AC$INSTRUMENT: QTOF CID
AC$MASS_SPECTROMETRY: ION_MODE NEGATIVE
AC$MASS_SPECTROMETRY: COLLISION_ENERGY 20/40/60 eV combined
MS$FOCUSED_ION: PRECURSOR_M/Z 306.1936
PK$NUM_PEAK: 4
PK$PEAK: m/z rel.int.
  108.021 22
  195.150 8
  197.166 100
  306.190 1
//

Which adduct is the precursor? [M-H]-
Formula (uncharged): C15H25N5O2
Propose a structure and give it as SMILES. c1(NC(=O)N2CCC(C(=O)NC(C)C(C)C)CC2)cn[nH]c1
